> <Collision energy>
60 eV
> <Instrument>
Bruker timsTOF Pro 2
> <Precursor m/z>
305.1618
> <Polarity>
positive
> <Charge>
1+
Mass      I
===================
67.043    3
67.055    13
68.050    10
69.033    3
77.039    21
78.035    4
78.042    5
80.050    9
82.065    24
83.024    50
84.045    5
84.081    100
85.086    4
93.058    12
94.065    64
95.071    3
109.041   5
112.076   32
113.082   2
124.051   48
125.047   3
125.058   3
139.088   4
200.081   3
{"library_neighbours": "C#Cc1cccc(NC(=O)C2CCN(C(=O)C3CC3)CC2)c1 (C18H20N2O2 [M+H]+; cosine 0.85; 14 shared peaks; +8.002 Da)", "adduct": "[M+H]+", "formula": "C15H20N4O3", "diagnostic_ions": "84.081 = tetrahydropyridinium (piperidine type)", "smiles": "Cc1nc(-c2noc(C3CCN(C(=O)C(C)C)CC3)n2)co1"}
